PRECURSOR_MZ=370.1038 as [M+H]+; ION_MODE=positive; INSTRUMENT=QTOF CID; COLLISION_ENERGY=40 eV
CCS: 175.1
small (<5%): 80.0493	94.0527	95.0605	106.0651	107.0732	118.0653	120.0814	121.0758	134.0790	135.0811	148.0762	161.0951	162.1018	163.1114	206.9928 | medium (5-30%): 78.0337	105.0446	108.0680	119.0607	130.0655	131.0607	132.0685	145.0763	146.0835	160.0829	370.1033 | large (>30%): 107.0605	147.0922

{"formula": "C16H17F2N3O3S", "fragments": "147.0922 C9H11N2+; 119.0607 C7H7N2+; 107.0605 C6H7N2+", "rdbe": "9", "groups": "sulfonamide, benzene ring, pyridine, pyrrolidine", "smiles": "O=S(=O)(NC1CCN(c2ccccn2)C1)c1ccccc1OC(F)F"}
